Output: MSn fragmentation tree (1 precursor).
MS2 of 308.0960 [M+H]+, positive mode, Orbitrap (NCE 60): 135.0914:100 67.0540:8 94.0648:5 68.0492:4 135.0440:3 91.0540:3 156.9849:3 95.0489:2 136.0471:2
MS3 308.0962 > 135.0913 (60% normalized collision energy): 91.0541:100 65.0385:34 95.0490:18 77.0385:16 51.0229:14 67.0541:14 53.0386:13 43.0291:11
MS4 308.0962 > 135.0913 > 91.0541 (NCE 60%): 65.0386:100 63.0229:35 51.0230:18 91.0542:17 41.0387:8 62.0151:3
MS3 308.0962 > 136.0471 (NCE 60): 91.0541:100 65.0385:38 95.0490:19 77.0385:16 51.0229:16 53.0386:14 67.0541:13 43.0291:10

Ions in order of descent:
C15H16ClFN3O+ -(C7H5ClFNO)-> C8H11N2+ -(CH4N2)-> C7H7+
FORMULA	C15H15ClFN3O
SMILES	Cn1nc(CNC(=O)c2c(F)cccc2Cl)cc1C1CC1
